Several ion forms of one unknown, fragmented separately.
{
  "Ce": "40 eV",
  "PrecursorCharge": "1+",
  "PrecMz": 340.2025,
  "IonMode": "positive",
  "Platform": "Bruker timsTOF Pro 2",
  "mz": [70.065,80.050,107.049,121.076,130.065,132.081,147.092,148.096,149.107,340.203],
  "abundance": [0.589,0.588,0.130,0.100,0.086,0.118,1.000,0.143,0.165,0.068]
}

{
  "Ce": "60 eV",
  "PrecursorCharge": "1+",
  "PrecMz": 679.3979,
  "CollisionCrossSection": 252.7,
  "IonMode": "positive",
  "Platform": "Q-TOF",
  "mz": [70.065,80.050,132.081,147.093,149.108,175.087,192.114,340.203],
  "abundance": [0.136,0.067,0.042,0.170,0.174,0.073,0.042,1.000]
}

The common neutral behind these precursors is 339.1952 from 340.2025 as [M+H]+; 339.1953 from 679.3979 as [2M+H]+.
FORMULA: C20H25N3O2
FRAGMENTS: from the [M+H]+ precursor, 149.107 C9H13N2+, 147.092 C9H11N2+, 107.049 C7H7O+, 80.050 C5H6N+, 70.065 C4H8N+
SMILES: C1CC(c2ccncc2)N(C(=O)NC(C)CCc2ccc(O)cc2)C1
